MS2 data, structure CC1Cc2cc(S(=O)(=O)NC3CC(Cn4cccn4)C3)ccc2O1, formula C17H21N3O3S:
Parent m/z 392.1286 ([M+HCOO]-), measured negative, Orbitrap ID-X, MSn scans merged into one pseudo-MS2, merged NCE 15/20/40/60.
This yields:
peaks = [(44.9977,7),(63.9620,13,"O2S-"),(64.9698,6,"HO2S-"),(67.0298,3,"C3H3N2-"),(133.0655,4,"C9H9O-"),(148.0523,5),(196.0192,2),(197.0272,14,"C9H9O3S-"),(205.0194,4),(238.0539,37,"C11H12NO3S-"),(346.1229,100,"C17H20N3O3S-")]
